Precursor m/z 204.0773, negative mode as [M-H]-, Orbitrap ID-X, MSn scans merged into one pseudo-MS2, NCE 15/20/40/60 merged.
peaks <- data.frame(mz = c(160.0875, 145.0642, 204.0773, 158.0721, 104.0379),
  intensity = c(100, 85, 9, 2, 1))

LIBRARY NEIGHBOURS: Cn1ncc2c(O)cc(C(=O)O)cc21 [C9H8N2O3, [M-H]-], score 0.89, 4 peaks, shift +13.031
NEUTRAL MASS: 205.0851
CANDIDATE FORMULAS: C5H12ClN7 (+1.5 ppm), C10H11N3O2 (-2.7 ppm), C5H11F4N3O (+3.7 ppm)
FORMULA: C10H11N3O2
FRAGMENTS: 160.0875 C9H10N3-; 145.0642 C8H7N3-
SMILES: Cc1cc(C(=O)O)c2c(C)nn(C)c2n1
